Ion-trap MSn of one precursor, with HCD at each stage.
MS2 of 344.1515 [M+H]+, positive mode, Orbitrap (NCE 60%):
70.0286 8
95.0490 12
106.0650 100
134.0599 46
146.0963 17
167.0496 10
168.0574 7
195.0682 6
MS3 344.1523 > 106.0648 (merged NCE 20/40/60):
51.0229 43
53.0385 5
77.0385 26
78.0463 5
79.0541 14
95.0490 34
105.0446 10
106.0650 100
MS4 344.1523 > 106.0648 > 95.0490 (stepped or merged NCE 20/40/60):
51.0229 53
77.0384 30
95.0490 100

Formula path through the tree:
C19H23ClN3O+ -(C12H15ClN2O)-> C7H8N+
Proposed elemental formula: C19H22ClN3O. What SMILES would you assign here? c1(Cl)cc(N2CCN(C(=O)N(C)c3ccccc3)CC2)ccc1C.
